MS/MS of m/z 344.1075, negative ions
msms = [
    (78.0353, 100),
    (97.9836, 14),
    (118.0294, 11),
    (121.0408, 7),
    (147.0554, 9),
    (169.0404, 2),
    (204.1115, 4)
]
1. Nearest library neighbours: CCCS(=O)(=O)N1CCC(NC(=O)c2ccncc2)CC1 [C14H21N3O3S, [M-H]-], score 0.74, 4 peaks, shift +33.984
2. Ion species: [M-H]-
3. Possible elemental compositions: C11H18F3N3O6 (0.0 ppm), C17H19N3O3S (+0.2 ppm), C9H20FN5O6S (+8.5 ppm); 71 CHNOPSFCl formulas within 10 ppm
4. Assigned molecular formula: C17H19N3O3S
5. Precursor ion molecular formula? C17H18N3O3S-
6. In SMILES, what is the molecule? CSc1ccc(C(=O)N2CCC(NC(=O)c3cccnc3)CC2)o1
7. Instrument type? Bruker timsTOF Pro 2
8. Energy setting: 60 eV
9. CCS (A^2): 190.0
